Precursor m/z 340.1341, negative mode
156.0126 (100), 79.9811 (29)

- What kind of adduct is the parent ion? [M-H]-
- Which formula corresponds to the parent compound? C15H23N3O4S
- Annotate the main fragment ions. 156.0126 C6H6NO2S-, 79.9811 H2NO2S-
- Chemical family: Benzene and substituted derivatives / Benzenesulfonamides
- Which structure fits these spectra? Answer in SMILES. CCN1CCCC1CNC(=O)c1cc(S(N)(=O)=O)ccc1OC
- What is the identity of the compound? Levosulpiride
- Which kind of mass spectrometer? Orbitrap ID-X
- Energy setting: NCE 45%
